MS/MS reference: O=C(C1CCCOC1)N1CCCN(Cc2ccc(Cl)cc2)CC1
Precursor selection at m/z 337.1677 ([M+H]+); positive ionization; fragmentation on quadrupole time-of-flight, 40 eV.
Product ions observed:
85.0650 3 C5H9O+
89.0389 3 C7H5+
99.0917 5 C5H11N2+
125.0156 100 C7H6Cl+
170.1183 7 C9H16NO2+
225.1161 7 C12H18ClN2+
